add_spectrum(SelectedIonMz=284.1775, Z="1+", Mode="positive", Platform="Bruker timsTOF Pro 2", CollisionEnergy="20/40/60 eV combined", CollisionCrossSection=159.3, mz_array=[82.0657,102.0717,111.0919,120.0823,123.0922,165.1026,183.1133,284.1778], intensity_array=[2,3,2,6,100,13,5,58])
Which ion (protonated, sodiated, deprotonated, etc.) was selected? [M+H]+. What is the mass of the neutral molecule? 283.1696. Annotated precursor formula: C14H23FN3O2+. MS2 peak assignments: 165.1026 C9H13N2O+, 123.0922 C7H11N2+, 120.0823 C5H11FNO+. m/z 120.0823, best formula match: C5H11FNO+. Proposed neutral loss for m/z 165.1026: C5H10FNO. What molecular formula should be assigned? C14H22FN3O2. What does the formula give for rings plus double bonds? 5. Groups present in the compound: amide, alcohol, pyrrolidine, pyrazole. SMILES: Cc1nn(C)c(C)c1CCC(=O)N1CC(F)CC1CO.
